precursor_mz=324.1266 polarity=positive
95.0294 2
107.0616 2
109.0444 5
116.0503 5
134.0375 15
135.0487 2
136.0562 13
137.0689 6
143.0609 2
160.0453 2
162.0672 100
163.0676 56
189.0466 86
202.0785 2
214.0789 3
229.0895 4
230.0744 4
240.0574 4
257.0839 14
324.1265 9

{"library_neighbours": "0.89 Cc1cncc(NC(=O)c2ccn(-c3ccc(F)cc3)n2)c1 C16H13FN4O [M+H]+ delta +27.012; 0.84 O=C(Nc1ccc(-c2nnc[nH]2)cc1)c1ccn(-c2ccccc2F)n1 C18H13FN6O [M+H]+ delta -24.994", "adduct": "[M+H]+", "formula": "C17H14FN5O", "smiles": "O=C(Nc1cnc(C2CC2)nc1)c1ccn(-c2cccc(F)c2)n1", "instrument": "Bruker timsTOF Pro 2", "collision_energy": "40 eV", "ccs": "183.4"}
